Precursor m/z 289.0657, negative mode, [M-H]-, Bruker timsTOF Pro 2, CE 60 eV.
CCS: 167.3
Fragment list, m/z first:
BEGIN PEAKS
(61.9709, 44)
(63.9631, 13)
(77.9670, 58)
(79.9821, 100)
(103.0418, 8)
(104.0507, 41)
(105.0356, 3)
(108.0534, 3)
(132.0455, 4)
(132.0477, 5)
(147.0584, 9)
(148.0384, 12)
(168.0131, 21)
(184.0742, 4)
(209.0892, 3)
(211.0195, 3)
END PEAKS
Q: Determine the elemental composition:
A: C14H14N2O3S
Q: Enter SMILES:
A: Cc1ccc(NC(=O)c2ccccc2)cc1S(N)(=O)=O
